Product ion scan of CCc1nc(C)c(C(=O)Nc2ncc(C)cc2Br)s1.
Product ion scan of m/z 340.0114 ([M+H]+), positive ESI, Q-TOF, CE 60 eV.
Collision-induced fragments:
w (below 5%) | 85.0113, 108.0693, 186.9846, 212.9654
m (5-30%) | 73.0112, 90.0342, 91.0419, 142.9489, 154.0324, 169.9607
s (above 30% of base peak) | 70.9954, 113.0299, 126.0376, 128.0536
Collision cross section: 167.8
